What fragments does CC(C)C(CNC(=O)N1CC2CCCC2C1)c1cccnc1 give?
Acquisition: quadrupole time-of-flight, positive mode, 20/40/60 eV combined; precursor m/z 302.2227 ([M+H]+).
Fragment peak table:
Mz = [92.050,95.086,106.065,112.113,120.081,132.081,135.105,148.113,191.119,302.223];
rel_int = [5,14,14,73,42,11,3,18,38,100];
Collision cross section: 178.2
